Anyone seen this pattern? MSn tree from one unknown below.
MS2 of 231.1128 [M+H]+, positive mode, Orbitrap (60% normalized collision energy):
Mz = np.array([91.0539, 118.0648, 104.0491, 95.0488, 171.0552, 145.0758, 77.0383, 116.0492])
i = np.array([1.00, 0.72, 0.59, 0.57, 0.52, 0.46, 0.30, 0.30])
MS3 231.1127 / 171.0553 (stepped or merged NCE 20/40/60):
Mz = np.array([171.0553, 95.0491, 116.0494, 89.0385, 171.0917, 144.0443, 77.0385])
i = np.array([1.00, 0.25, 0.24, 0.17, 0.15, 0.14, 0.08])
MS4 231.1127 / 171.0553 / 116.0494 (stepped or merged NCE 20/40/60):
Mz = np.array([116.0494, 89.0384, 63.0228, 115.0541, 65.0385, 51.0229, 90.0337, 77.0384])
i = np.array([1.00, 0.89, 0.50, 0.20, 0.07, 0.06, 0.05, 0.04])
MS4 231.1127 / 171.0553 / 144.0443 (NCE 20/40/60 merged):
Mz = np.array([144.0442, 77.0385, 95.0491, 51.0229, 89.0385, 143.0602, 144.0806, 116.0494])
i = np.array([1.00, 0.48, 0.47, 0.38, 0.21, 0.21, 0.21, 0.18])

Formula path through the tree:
C13H15N2O2+, minus C3H8O gives C10H7N2O+, minus C2HNO gives C8H6N+
C13H15N2O2+, minus C3H8O gives C10H7N2O+, minus CHN gives C9H6NO+
{"formula": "C13H14N2O2", "smiles": "CC(C)c1c(C(=O)O)cnn1-c1ccccc1"}
